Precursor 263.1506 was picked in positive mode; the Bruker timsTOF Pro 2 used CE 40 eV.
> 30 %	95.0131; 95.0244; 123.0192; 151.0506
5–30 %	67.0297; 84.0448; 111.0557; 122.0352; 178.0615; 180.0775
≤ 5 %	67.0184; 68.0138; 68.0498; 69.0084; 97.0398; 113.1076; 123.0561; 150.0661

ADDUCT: [M+H]+
NEUTRAL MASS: 262.1430
PRECURSOR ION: C13H19N4O2+
FRAGMENTS: 180.0775 C8H10N3O2+; 178.0615 C8H8N3O2+; 151.0506 C7H7N2O2+; 123.0192 C5H3N2O2+; 111.0557 C5H7N2O+; 95.0244 C4H3N2O+; 84.0448 C4H6NO+; 67.0297 C3H3N2+
FORMULA: C13H18N4O2
RDBE: 7
GROUPS: amide; nitrile
SMILES: O=C(c1ccc(=O)n(CC)n1)N(CC)CC(C)C#N
